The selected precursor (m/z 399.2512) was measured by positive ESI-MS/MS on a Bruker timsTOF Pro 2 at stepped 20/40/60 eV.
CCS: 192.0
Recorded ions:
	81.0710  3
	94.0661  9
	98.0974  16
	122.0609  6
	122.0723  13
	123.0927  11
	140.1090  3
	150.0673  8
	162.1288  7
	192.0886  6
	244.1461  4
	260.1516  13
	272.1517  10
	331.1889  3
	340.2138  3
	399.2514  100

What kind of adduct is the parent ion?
[M+H]+
Which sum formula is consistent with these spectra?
C21H30N6O2
Structure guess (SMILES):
C1CCC(n2nnc3c2CC(c2nc(C4(NC(C)=O)CCCCC4)no2)CC3)C1
